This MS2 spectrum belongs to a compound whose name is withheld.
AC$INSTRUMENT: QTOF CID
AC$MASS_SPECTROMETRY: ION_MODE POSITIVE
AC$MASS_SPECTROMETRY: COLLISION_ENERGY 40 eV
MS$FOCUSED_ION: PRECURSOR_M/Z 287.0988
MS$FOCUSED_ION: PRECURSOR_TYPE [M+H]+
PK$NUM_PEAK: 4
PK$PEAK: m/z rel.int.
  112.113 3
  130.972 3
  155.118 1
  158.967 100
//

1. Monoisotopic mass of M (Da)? 286.0907
2. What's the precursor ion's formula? C13H20ClN2OS+
3. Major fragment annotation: 158.967 C6H4ClOS+
4. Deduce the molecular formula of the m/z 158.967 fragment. C6H4ClOS+
5. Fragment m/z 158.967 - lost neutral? C7H16N2
6. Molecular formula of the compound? C13H19ClN2OS
7. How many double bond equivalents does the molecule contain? 5
8. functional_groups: amide; primary amine; piperidine; thiophene; aryl chloride
9. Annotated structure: Cc1csc(C(=O)N2CCCC(CCN)C2)c1Cl
